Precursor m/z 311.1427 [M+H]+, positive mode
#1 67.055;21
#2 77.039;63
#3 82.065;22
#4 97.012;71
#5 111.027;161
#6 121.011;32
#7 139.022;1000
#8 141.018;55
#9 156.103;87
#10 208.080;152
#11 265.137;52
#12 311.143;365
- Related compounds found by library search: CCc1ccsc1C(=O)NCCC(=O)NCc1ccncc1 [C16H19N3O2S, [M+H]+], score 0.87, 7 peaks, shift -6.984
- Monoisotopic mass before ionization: 310.1351
- What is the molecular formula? C15H22N2O3S
- Can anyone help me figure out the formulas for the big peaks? 208.080 C11H14NOS+; 156.103 C8H14NO2+; 139.022 C7H7OS+; 111.027 C6H7S+; 97.012 C5H5S+
- Functional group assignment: carboxylic acid, amide, tertiary amine, thiophene
- Assigned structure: CCc1ccsc1C(=O)NC1CC(N(CC)CC(=O)O)C1
- Instrument: Bruker timsTOF Pro 2
- CE: 20/40/60 eV combined
- CCS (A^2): 172.2
